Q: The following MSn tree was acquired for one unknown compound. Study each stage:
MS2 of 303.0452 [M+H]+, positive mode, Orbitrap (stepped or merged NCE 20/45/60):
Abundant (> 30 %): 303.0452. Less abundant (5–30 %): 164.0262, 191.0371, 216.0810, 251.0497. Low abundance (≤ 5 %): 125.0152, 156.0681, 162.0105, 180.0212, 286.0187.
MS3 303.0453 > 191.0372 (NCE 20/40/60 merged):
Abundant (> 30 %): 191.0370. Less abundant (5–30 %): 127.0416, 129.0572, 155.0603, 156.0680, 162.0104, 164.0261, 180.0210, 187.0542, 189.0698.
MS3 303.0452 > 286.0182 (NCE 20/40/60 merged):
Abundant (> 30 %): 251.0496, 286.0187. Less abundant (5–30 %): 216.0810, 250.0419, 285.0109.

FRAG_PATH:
C16H13Cl2N2+ -(C6H5Cl)-> C10H8ClN2+
C16H13Cl2N2+ -(H3N)-> C16H10Cl2N+
Molecular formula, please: C16H12Cl2N2. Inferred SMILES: Nc1nc2cc(Cl)ccc2cc1Cc1ccc(Cl)cc1.
